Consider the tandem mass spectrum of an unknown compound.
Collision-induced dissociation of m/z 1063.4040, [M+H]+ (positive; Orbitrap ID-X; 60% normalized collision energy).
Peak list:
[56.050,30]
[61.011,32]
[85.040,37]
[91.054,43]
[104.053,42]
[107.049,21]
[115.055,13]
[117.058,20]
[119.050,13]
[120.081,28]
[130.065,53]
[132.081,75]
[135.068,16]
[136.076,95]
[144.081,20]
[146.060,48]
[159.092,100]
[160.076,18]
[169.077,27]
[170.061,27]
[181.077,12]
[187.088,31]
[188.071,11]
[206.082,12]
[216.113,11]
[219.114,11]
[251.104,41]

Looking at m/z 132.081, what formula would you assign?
C9H10N+
Which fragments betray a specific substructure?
159.092 = tryptophan immonium; 136.076 = tyrosine immonium; 130.065 = indolylmethyl (quinolinium); 120.081 = phenylalanine immonium
Identify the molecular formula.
C49H62N10O13S2
Enter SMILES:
C(CC(NC(=O)C(Cc1c[nH]c2ccccc12)NC(=O)CNC(=O)C(CCSC)NC(=O)C(Cc1ccc(O)cc1)NC(=O)C(N)CC(=O)O)C(=O)NC(CC(=O)O)C(=O)NC(Cc1ccccc1)C(N)=O)SC
